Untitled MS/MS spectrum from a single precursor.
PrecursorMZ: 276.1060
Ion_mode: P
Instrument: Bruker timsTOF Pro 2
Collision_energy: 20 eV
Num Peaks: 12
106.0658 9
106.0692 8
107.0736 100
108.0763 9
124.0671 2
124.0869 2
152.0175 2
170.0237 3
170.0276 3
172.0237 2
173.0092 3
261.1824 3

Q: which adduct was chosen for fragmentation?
[M+H]+
Formula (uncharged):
C15H17NO2S
SMILES:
c1cc(CC)ccc1S(=O)(=O)N(C)c1ccccc1
Compound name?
4-ethyl-N-methyl-N-phenylbenzene-1-sulfonamide
